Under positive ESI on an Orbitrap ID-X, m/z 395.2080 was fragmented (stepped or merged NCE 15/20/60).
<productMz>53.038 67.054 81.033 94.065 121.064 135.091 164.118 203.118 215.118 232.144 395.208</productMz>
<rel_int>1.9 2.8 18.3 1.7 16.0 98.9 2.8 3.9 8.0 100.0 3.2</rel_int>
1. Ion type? [M+H]+
2. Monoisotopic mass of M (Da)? 394.2005
3. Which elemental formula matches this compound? C22H26N4O3
4. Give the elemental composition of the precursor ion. C22H27N4O3+
5. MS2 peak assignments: 232.144 C13H18N3O+, 135.091 C8H11N2+, 81.033 C5H5O+
6. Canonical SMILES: COc1ccc(CNC(=O)N(Cc2ccco2)Cc2nn(C)c3c2CCC3)cc1
